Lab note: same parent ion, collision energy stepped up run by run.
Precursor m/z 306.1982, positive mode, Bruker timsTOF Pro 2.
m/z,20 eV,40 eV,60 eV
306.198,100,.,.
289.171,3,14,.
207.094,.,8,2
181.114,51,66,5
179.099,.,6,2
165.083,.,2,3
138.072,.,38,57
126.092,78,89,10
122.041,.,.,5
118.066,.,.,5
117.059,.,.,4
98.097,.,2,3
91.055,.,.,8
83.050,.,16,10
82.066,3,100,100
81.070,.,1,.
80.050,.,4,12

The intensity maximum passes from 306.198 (C17H25FN3O+) at low energy to 82.066 (C5H8N+) at high energy.
ADDUCT: [M+H]+
FRAGMENTS: 289.171 C17H22FN2O+, 181.114 C10H14FN2+, 138.072 C8H9FN+, 126.092 C7H12NO+, 83.050 C5H7O+, 82.066 C5H8N+
FORMULA: C17H24FN3O
SMILES: O=C(CC1CCNCC1)N1CCN(c2ccccc2F)CC1
